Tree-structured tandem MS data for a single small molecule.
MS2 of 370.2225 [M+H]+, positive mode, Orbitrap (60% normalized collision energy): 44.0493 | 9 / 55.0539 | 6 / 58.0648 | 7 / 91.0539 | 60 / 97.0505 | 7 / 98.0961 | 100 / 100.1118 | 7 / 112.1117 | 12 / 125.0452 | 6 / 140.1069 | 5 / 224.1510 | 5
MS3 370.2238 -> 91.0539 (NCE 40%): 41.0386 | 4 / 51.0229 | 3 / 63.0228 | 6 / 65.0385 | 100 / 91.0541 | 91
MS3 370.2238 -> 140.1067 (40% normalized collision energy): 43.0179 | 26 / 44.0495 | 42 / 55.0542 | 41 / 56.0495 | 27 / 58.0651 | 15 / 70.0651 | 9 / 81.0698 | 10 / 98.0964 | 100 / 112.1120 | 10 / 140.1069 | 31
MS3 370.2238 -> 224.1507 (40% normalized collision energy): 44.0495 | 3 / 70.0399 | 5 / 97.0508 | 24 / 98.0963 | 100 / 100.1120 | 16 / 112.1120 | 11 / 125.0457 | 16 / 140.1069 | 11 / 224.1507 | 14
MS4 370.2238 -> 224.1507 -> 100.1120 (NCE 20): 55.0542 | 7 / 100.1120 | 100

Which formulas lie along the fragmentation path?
C20H28N5O2+ -(C13H21N5O2)-> C7H7+
C20H28N5O2+ -(C12H14N4O)-> C8H14NO+
C20H28N5O2+ -(C10H10O)-> C10H18N5O+ -(C4H4N4O)-> C6H14N+
{"formula": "C20H27N5O2", "name": "N-{1-[2-(azepan-1-yl)-2-oxoethyl]-1H-1,2,4-triazol-3-yl}-2-phenylbutanamide", "smiles": "CCC(C(=O)Nc1ncn(CC(=O)N2CCCCCC2)n1)c1ccccc1"}
